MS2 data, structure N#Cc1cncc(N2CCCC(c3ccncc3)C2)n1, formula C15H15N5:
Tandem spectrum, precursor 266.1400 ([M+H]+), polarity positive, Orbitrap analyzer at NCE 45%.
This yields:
80.0492:2[C5H6N+] 115.0539:2[C9H7+] 117.0570:4[C8H7N+] 118.0649:2[C8H8N+] 120.0804:100[C8H10N+] 130.0649:7[C9H8N+] 131.0727:3[C9H9N+] 132.0805:30[C9H10N+] 144.0806:2[C10H10N+] 146.0962:7[C10H12N+] 147.0663:29[C7H7N4+] 266.1402:2[C15H16N5+]
